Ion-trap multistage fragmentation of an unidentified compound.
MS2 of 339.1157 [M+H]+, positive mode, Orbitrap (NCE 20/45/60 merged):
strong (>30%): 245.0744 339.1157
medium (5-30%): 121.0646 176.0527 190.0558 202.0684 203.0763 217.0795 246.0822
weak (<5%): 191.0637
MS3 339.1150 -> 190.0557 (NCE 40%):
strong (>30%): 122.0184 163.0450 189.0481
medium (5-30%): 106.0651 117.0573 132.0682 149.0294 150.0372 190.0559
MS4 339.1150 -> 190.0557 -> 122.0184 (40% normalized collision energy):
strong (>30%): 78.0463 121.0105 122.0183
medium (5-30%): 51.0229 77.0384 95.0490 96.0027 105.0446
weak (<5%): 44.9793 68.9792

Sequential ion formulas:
C19H19N2O2S+ -(C9H9O2)-> C10H10N2S+
Formula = C19H18N2O2S
Smiles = Cc1nc(-c2ccc(NC(=O)C(C)Oc3ccccc3)cc2)cs1
